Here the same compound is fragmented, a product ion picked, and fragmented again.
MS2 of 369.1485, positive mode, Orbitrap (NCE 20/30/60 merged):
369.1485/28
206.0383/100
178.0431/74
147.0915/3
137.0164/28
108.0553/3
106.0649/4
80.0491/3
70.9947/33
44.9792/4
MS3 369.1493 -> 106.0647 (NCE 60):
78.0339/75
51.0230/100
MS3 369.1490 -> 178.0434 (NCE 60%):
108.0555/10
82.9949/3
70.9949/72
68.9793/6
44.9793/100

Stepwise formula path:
C18H21N6OS+ -(C11H13N5OS)-> C7H8N+
C18H21N6OS+ -(C10H13N3O)-> C8H8N3S+
{"adduct": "[M+H]+", "formula": "C18H20N6OS", "smiles": "Cc1nc(-c2cnn(C)c2)sc1C(=O)N1CCNCC1c1cccnc1"}
